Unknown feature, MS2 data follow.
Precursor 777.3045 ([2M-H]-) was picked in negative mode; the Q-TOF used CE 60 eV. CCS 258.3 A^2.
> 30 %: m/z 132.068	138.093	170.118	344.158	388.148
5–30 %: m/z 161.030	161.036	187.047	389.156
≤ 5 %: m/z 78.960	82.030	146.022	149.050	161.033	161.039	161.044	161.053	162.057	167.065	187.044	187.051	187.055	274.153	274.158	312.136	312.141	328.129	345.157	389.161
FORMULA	C17H22F3N3O4
RDBE	7
SMILES	C1C(C(=O)N(CCOC)CC(=O)O)CCCN1c1ncccc1C(F)(F)F
